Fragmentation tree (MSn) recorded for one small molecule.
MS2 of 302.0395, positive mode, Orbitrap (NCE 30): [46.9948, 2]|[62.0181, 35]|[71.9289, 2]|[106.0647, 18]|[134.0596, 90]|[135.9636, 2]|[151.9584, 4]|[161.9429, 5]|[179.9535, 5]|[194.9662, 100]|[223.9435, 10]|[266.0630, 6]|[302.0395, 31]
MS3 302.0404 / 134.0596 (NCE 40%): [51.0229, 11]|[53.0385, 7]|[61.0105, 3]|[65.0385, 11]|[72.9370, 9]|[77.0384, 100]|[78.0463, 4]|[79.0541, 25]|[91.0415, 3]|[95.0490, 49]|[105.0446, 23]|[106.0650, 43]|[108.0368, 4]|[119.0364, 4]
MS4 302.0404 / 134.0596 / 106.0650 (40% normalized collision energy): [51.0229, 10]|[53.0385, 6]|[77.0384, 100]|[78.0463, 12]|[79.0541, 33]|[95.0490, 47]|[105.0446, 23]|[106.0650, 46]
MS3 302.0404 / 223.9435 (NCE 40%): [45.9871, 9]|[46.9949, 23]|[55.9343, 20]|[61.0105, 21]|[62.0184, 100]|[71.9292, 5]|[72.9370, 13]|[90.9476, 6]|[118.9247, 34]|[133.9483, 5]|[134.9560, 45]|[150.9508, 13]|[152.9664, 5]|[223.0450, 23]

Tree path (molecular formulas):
C16H13ClNOS+, minus C8H5ClS gives C8H8NO+, minus CO gives C7H8N+
Question: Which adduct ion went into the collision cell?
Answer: [M+H]+
Question: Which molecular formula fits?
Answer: C16H12ClNOS
Question: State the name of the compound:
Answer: 3-chloro-N-methyl-N-phenyl-1-benzothiophene-2-carboxamide
Question: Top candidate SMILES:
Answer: CN(C(=O)c1sc2ccccc2c1Cl)c1ccccc1
